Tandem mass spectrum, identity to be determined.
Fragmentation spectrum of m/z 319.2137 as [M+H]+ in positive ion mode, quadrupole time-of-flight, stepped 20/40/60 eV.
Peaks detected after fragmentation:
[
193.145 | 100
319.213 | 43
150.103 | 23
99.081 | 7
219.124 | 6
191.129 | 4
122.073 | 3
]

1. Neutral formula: C17H26N4O2
2. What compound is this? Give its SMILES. CC1OCCCC1C(=O)N1CCN(c2cc(C3CC3)n[nH]2)CC1
